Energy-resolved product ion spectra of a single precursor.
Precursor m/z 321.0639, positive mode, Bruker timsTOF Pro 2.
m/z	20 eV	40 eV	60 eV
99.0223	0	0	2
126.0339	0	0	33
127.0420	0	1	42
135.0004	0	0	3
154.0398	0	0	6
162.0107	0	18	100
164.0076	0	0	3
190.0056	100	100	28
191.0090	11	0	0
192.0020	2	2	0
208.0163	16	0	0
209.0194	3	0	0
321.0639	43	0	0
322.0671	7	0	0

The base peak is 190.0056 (C10H5ClNO+) when the collision energy is low and 162.0107 (C9H5ClN+) when it is high.
How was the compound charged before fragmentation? [M+H]+
Note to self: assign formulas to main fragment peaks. 190.0056 C10H5ClNO+, 162.0107 C9H5ClN+, 127.0420 C9H5N+, 126.0339 C9H4N+
Elemental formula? C15H13ClN2O4
Connectivity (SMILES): Clc1ccc(C(=O)N2CCOC(C(=O)O)C2)c2ncccc12
